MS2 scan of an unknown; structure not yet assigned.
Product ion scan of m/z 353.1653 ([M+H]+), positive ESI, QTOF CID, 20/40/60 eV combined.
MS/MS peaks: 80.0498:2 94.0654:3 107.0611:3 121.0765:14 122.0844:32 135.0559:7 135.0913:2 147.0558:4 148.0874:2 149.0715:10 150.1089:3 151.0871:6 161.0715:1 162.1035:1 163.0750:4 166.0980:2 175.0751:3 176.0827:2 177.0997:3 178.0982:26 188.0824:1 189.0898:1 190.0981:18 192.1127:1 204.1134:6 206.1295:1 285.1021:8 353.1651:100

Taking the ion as [M+H]+, the neutral mass is 353.1653 - 1.0073 = 352.1580 Da.
Mass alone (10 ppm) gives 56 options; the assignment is C16H24N4O3S, error +3.2 ppm, RDBE 7.
Consistent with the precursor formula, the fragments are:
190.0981 C10H12N3O+, loss of C6H13NO2S
178.0982 C9H12N3O+, loss of C7H13NO2S
149.0715 C8H9N2O+, loss of C8H16N2O2S
122.0844 C7H10N2+, loss of C9H15N2O3S
121.0765 C7H9N2+, loss of C9H16N2O3S
Pretty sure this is CN(C)c1ccc(C(=O)N2CC(S(=O)(=O)NC3CCCC3)C2)cn1 - formula checks out as C16H24N4O3S.
